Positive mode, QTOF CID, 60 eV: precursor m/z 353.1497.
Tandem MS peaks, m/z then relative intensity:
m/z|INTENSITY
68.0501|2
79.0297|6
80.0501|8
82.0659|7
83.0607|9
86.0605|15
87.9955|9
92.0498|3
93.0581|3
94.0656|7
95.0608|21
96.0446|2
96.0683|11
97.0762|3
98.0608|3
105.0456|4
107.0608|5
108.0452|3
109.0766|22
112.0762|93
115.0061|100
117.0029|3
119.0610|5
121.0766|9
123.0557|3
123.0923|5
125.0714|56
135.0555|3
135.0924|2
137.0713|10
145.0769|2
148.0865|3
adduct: [M+H]+
formula: C15H21ClN6O2
smiles: CN1CCOC(CNC(=O)Cn2cc(Cl)cn2)C1c1ccnn1C
